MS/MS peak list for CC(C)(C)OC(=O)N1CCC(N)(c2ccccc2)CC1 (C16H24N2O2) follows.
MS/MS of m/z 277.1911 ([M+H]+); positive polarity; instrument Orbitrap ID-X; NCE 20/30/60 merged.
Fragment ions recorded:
42.0337 35 C2H4N+
56.0493 273 C3H6N+
57.0697 77 C4H9+
74.0234 27 C2H4NO2+
91.0539 86 C7H7+
95.0488 27
100.0391 149 C4H6NO2+
105.0334 87
115.0539 23 C9H7+
117.0697 193 C9H9+
128.0617 47 C10H8+
131.0854 165 C10H11+
143.0854 134 C11H11+
160.1121 86 C11H14N+
204.1021 999 C12H14NO2+
